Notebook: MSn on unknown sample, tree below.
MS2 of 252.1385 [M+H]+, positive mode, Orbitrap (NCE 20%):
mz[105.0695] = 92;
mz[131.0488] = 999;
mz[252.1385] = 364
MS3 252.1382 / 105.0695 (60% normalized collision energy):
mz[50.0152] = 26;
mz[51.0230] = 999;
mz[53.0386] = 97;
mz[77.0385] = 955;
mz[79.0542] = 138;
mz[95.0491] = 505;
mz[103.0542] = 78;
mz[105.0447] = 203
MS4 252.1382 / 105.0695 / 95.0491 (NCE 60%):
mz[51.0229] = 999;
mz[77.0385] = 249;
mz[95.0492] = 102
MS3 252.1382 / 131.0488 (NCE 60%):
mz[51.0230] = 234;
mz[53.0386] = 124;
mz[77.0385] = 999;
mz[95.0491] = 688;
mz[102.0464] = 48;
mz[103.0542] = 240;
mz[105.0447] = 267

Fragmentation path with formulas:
C17H18NO+, minus C9H9NO gives C8H9+
C17H18NO+, minus C8H11N gives C9H7O+
Q: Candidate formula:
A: C17H17NO
Q: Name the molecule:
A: N-Phenethylcinnamamide
Q: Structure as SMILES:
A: c1(CCNC(=O)C=Cc2ccccc2)ccccc1
Q: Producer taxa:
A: Acmella radicans, Spilanthes radicans, Clausena lansium and 2 more
